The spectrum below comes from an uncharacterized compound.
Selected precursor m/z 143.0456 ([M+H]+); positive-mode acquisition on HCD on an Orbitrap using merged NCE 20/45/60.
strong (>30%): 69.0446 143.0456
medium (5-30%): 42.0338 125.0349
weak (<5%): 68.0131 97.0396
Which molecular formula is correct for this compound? C5H6N2O3
Structure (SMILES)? Cn1cc(C(=O)O)[nH]c1=O
